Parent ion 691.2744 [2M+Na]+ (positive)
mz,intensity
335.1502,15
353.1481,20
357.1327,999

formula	C19H18N4O2
rdbe	13
instrument	Bruker timsTOF Pro 2
collision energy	20 eV
ccs	244.5
